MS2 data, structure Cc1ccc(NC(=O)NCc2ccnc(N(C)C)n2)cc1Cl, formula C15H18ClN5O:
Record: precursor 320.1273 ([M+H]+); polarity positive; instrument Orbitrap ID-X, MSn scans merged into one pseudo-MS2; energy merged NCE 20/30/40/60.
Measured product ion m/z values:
strong (>30%): 153.113 [C7H13N4+] 320.127 [C15H19ClN5O+] 179.093 [C8H11N4O+] 136.087 [C7H10N3+]
medium (5-30%): 151.098 [C7H11N4+] 71.060 81.045 [C4H5N2+] 44.049 [C2H6N+]
